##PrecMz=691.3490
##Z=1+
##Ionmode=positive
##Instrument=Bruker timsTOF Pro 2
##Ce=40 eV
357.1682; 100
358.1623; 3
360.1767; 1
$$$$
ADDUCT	[2M+Na]+
FORMULA	C20H22N4O
PRECURSOR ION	C40H44N8NaO2+
FRAGMENTS	357.1682 C20H22N4NaO+
